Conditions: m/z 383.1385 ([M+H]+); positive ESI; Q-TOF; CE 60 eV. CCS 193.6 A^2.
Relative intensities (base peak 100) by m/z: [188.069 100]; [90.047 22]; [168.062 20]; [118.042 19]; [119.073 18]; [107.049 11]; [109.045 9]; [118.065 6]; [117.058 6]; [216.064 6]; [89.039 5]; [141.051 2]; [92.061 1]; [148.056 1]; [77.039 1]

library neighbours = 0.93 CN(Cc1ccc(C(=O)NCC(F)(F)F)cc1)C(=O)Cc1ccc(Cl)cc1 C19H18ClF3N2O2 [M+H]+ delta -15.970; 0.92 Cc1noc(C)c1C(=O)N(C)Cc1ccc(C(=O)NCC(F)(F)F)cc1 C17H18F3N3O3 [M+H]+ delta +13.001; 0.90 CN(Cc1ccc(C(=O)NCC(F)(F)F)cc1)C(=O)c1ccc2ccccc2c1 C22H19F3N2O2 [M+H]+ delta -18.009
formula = C19H18F4N2O2
diagnostic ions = 109.045 = fluorobenzyl
rdbe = 10
name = 4-{[2-(2-fluorophenyl)-N-methylacetamido]methyl}-N-(2,2,2-trifluoroethyl)benzamide
smiles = CN(Cc1ccc(C(=O)NCC(F)(F)F)cc1)C(=O)Cc1ccccc1F
